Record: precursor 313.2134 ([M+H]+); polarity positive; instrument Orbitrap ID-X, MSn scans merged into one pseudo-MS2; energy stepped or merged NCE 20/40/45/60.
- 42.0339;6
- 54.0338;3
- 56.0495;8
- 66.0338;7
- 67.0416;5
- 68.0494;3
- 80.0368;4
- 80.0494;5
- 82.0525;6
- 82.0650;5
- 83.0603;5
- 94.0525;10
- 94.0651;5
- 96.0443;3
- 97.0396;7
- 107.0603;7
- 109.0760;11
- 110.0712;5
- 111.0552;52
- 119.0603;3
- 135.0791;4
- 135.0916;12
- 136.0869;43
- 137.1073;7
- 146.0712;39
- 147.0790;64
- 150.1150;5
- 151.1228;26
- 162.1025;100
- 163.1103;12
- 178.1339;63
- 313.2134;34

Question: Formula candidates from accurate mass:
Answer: C17H24N6 (-0.4 ppm), C19H27F3 (-1.2 ppm), C9H28N8O2S (+1.7 ppm), C16H28N2O4 (+3.9 ppm), C14H30F2N2OS (+4.6 ppm); 8 CHNOPSFCl formulas within 5 ppm
Question: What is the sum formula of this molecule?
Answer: C17H24N6
Question: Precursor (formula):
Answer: C17H25N6+
Question: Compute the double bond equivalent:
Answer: 9
Question: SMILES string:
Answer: Cc1cnc(N2CCN(c3cc(C)nc(C(C)C)n3)CC2)nc1
